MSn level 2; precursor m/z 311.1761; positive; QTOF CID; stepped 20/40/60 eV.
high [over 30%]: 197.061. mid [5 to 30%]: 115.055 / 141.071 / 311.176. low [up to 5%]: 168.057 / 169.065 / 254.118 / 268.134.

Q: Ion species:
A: [M+H]+
Q: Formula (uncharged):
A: C19H22N2O2
Q: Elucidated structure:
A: CN1CCCN(C(=O)c2ccc(Oc3ccccc3)cc2)CC1
Q: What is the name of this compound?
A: 1-methyl-4-(4-phenoxybenzoyl)-1,4-diazepane
